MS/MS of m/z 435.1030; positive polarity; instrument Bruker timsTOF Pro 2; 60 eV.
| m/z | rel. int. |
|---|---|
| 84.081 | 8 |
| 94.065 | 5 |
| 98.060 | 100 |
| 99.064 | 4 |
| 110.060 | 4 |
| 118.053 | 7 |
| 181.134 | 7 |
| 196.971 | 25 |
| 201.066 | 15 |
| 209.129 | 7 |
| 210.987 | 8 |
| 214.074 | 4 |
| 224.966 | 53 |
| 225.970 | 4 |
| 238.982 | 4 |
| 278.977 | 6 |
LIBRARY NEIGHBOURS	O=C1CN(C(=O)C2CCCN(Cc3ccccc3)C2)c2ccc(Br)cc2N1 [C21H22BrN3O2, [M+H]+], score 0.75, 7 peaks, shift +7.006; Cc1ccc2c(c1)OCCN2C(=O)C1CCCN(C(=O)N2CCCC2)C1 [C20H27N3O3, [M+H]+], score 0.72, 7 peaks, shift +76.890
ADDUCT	[M+H]+
FORMULA	C19H23BrN4O3
DIAGNOSTIC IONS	84.081 = tetrahydropyridinium (piperidine type)
SMILES	O=C1CN(C(=O)C2CCCN(C(=O)N3CCCC3)C2)c2ccc(Br)cc2N1
